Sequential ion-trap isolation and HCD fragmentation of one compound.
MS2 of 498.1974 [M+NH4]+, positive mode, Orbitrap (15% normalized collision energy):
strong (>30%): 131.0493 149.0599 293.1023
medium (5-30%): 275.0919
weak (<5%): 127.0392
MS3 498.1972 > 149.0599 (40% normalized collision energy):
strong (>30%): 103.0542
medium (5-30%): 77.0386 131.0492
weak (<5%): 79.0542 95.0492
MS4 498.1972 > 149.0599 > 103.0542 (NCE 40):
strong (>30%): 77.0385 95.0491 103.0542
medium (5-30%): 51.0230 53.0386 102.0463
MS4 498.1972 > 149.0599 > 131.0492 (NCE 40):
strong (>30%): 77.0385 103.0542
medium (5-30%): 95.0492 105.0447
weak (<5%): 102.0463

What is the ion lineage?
C23H32NO11+ -(C14H23NO9)-> C9H9O2+ -(CH2O2)-> C8H7+
C23H32NO11+ -(C14H23NO9)-> C9H9O2+ -(H2O)-> C9H7O+
{"formula": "C23H28O11", "class": "Fatty Acyls / Fatty acyl glycosides", "smiles": "COC(=O)C1=CC(O)C(O)C(OC2OC(COC(=O)C=Cc3ccccc3)C(O)C(O)C2O)C1"}
